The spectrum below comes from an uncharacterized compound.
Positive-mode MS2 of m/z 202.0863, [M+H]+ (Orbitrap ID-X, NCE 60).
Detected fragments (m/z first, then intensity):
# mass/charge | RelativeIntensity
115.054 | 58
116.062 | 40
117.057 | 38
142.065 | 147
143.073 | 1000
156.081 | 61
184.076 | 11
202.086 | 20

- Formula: C12H11NO2
- What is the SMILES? c1cccc2cc(CCC(=O)O)cnc12
- Molecule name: 3-(QUINOLIN-3-YL)PROPANOIC ACID
